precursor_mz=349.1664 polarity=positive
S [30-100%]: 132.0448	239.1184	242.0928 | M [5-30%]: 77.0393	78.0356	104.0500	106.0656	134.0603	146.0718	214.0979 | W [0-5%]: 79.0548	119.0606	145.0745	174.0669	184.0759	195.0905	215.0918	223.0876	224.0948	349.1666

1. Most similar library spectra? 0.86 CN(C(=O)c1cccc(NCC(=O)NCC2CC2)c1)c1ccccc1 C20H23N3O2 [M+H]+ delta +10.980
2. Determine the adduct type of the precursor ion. [M+H]+
3. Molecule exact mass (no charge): 348.1586
4. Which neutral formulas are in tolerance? C14H26Cl2N6 (-1.4 ppm), C20H20N4O2 (+1.4 ppm), C10H21FN10OS (-3.8 ppm), C14H22F2N4O4 (-5.1 ppm), C13H25FN6S2 (+7.2 ppm); 62 CHNOPSFCl formulas within 10 ppm
5. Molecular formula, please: C20H20N4O2
6. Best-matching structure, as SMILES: CN(C(=O)c1cccc(NCc2noc(C3CC3)n2)c1)c1ccccc1
7. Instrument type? Bruker timsTOF Pro 2
8. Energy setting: stepped 20/40/60 eV
9. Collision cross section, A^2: 184.6
